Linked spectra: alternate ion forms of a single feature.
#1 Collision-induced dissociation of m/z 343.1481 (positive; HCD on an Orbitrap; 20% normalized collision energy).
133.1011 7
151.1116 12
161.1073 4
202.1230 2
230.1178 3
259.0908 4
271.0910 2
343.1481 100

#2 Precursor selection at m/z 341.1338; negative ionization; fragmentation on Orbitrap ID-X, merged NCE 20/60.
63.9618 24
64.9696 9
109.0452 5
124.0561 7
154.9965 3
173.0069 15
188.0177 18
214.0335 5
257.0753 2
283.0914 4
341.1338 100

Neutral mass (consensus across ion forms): 342.1408 from 343.1481 as [M+H]+; 342.1411 from 341.1338 as [M-H]-
Predicted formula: C16H23FN2O3S
Fragmentation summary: from the [M-H]- precursor, 109.0452 C7H6F-; 64.9696 HO2S-; 63.9618 O2S-
Suggested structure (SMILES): O=S(=O)(NC1CCN(C2CCOCC2)C1)c1ccc(F)cc1C
